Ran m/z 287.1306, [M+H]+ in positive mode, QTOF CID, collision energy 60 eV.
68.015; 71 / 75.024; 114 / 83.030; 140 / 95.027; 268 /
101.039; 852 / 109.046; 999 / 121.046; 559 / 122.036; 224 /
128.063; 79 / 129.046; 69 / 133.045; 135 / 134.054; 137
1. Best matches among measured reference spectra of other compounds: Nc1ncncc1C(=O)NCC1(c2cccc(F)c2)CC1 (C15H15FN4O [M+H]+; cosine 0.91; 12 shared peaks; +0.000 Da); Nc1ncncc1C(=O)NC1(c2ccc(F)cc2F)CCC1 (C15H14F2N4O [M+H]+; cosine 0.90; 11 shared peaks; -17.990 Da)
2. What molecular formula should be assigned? C15H15FN4O
3. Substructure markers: 109.046 = fluorobenzyl
4. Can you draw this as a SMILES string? Nc1ncncc1C(=O)NCC1(c2ccc(F)cc2)CC1
